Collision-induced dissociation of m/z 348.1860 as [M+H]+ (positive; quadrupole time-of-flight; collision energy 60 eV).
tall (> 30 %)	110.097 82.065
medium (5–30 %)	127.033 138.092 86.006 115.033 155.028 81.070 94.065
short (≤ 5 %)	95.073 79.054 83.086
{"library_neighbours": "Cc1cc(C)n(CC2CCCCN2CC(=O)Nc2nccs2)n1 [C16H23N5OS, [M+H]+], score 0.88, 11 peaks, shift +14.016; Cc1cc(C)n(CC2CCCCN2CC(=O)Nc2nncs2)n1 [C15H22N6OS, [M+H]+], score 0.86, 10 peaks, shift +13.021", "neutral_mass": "347.1780", "candidate_formulas": "C11H24F3N5O4 (+2.0 ppm), C17H25N5OS (+2.1 ppm), C16H30ClN3OS (-3.1 ppm), C9H24ClF2N9O (+7.7 ppm), C21H27ClFN (-8.3 ppm); 35 CHNOPSFCl formulas within 10 ppm", "formula": "C17H25N5OS", "fragments": "127.033 C5H7N2S+; 110.097 C7H12N+; 82.065 C5H8N+", "smiles": "Cc1cc(C)n(CC2CCCCN2CC(=O)N(C)c2nccs2)n1", "name": "2-{2-[(3,5-dimethyl-1H-pyrazol-1-yl)methyl]piperidin-1-yl}-N-methyl-N-(1,3-thiazol-2-yl)acetamide"}
